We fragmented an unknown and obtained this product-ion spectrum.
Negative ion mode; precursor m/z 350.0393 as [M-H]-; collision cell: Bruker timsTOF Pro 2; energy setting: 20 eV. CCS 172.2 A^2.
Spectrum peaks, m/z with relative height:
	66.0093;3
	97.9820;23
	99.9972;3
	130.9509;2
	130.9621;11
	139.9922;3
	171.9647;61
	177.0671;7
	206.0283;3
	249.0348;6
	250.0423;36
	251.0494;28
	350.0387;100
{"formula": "C13H13N5O3S2", "smiles": "NC(=O)C1CN(C(=O)CSc2nnc(N)s2)c2ccccc2O1"}
